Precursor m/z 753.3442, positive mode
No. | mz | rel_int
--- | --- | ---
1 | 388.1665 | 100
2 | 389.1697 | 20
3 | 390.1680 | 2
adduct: [2M+Na]+
neutral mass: 365.1773
formula: C18H27N3O3S
fragments: 388.1665 C18H27N3NaO3S+
instrument: Bruker timsTOF Pro 2
collision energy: 40 eV
ccs: 263.8
